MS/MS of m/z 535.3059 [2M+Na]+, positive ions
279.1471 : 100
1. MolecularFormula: C16H20N2O
2. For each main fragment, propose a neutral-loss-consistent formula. 279.1471 C16H20N2NaO+
3. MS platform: Bruker timsTOF Pro 2
4. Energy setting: 20/40/60 eV combined
5. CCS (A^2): 231.2
